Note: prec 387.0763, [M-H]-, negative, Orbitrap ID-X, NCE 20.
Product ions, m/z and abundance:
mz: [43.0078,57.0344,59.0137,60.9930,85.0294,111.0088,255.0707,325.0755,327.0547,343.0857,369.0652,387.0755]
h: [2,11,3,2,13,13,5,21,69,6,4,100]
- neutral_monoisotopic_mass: 388.0844
- Parent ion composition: C18H21Cl2O5-
- Propose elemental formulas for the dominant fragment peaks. 327.0547 C16H17Cl2O3-; 325.0755 C17H19Cl2O2-; 111.0088 C5H3O3-; 85.0294 C4H5O2-; 57.0344 C3H5O-
- Propose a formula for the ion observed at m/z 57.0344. C3H5O-
- Annotated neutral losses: C2H4O2 (acetic acid) to 327.0547
- Hallmark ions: 59.0137 = acetate or sugar cross-ring ion
- From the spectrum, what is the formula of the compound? C18H22Cl2O5
- rdbe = 7
- Does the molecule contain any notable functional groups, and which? carboxylic acid, lactone, alcohol, benzene ring, aryl chloride
- Annotation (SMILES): O=C(O)CC1(O)CC(CCCCCCc2ccc(Cl)cc2Cl)OC1=O
